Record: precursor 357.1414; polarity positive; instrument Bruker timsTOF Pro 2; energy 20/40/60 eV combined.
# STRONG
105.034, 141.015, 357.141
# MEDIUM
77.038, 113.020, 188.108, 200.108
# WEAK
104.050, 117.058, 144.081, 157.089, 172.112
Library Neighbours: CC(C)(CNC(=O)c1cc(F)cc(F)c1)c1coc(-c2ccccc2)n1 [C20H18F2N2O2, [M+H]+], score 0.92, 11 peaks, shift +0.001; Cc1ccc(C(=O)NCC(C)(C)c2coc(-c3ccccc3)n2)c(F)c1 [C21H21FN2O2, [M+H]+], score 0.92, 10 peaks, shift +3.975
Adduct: [M+H]+
Neutral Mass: 356.1336
Formula: C20H18F2N2O2
Smiles: CC(C)(CNC(=O)c1ccc(F)cc1F)c1coc(-c2ccccc2)n1
Name: 2,4-difluoro-N-[2-methyl-2-(2-phenyl-1,3-oxazol-4-yl)propyl]benzamide
